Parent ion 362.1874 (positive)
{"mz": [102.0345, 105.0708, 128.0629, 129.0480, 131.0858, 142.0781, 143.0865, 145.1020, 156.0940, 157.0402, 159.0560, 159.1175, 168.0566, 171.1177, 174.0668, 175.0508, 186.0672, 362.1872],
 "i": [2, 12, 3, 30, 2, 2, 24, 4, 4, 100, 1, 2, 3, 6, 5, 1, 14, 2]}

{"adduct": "[M+H]+", "neutral_mass": "361.1790", "candidate_formulas": "C16H28ClF4NO (+1.6 ppm), C13H25FN7O2P (+2.7 ppm), C22H23N3O2 (+3.0 ppm), C16H25F2N3O4 (-3.3 ppm), C19H27ClF3N (+4.7 ppm); 56 CHNOPSFCl formulas within 10 ppm", "formula": "C22H23N3O2", "fragments": "186.0672 C10H8N3O+; 171.1177 C13H15+; 157.0402 C9H5N2O+; 143.0865 C11H11+; 105.0708 C8H9+", "smiles": "Cc1ccc(C2OCCCC2CNC(=O)c2ccnc3ccncc23)cc1", "instrument": "Bruker timsTOF Pro 2", "collision_energy": "40 eV", "ccs": "187.9"}
